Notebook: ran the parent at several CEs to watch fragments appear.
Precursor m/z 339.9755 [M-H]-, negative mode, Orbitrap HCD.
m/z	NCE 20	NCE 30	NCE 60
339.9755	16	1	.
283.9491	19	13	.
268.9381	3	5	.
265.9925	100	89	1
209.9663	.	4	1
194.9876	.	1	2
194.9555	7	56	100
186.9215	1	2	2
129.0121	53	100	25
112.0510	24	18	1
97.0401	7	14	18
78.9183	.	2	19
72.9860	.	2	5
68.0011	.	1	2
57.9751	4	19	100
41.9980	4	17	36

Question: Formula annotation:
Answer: C12H12BrN3O2S
Question: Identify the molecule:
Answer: N-(3-bromophenyl)-2-[(5-ethyl-1,3,4-oxadiazol-2-yl)sulfanyl]acetamide
Question: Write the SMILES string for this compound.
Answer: CCc1nnc(SCC(=O)Nc2cccc(Br)c2)o1
